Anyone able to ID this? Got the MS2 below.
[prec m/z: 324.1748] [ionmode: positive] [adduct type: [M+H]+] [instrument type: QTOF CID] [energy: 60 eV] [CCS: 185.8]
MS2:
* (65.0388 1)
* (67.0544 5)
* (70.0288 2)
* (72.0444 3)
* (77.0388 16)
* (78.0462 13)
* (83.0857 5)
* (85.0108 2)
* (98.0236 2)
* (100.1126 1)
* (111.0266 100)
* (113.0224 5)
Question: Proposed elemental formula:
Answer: C16H25N3O2S
Question: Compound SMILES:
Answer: Cc1ccc(CNC(=O)NCCC(=O)NC2CCCCC2)s1
